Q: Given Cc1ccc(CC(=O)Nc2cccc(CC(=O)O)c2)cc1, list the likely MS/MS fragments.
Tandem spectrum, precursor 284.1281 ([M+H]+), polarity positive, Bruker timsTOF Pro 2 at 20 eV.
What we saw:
"m/z","norm. int.","ion"
"105.070","100","C8H9+"
"238.123","77","C16H16NO+"
"284.128","9","C17H18NO3+"
"210.128","5","C15H16N+"
